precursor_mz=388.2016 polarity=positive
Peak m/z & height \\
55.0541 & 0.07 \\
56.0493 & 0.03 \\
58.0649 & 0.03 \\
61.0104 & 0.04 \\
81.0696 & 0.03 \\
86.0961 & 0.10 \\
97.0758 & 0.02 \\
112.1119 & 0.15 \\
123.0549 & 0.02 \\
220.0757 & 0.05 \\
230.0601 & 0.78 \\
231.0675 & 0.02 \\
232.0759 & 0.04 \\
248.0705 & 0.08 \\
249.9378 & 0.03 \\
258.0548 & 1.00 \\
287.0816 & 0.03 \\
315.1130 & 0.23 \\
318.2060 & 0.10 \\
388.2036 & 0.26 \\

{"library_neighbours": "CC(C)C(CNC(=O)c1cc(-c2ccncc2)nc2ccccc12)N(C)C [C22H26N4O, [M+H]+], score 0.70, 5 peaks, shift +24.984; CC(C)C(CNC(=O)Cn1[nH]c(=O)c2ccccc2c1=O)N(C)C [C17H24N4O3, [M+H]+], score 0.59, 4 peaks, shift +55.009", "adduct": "[M+H]+", "neutral_mass": "387.1947", "candidate_formulas": "C24H25N3O2 (-0.9 ppm), C16H27ClFN7O (-1.7 ppm), C14H31FN3O6P (+2.3 ppm); 36 CHNOPSFCl formulas within 5 ppm", "formula": "C24H25N3O2", "smiles": "CCN(CC)CCCNC(=O)c1cnc2c3c(cccc13)-c1ccccc1C2=O", "instrument": "Orbitrap ID-X", "collision_energy": "stepped or merged NCE 20/45/60"}
